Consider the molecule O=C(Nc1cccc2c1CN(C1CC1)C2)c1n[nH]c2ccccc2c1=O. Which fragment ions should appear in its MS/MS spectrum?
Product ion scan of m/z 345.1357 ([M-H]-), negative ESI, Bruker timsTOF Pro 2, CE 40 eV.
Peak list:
[117.045,0.09] [C7H5N2-]|[145.041,1.00] [C8H5N2O-]|[290.094,0.50] [C17H12N3O2-]|[315.090,0.06] [C18H11N4O2-]|[317.104,0.06] [C18H13N4O2-]|[345.137,0.02] [C20H17N4O2-]
